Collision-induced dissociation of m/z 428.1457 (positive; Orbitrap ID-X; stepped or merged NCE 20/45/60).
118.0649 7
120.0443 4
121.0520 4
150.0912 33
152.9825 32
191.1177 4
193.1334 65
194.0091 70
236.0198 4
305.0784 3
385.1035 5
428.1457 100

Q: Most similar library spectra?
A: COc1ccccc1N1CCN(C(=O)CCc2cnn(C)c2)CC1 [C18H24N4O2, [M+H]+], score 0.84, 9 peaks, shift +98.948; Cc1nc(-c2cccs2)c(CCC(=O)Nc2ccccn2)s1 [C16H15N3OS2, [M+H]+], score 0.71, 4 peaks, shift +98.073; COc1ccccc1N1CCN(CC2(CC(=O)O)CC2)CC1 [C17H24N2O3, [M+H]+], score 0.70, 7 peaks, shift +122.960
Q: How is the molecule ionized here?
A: [M+H]+
Q: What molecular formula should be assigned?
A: C22H25N3O2S2
Q: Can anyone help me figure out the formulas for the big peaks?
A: 194.0091 C9H8NS2+; 193.1334 C11H17N2O+; 150.0912 C9H12NO+
Q: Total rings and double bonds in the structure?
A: 12
Q: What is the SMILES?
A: COc1ccccc1N1CCN(C(=O)CCc2sc(C)nc2-c2cccs2)CC1
